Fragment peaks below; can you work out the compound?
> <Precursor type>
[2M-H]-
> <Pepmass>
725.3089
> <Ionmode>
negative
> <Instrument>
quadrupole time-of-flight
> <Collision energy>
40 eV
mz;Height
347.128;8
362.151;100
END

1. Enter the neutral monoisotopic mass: 363.1583
2. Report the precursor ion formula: C42H41N6O6-
3. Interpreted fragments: 362.151 C21H20N3O3-
4. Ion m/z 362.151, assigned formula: C21H20N3O3-
5. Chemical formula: C21H21N3O3
6. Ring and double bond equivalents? 13
7. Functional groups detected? amide; lactam; methoxy; benzene ring; indole
8. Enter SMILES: COc1ccc2cc(C(=O)NC(C)c3ccc4c(c3)CCC(=O)N4)[nH]c2c1
9. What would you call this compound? 6-methoxy-N-[1-(2-oxo-1,2,3,4-tetrahydroquinolin-6-yl)ethyl]-1H-indole-2-carboxamide
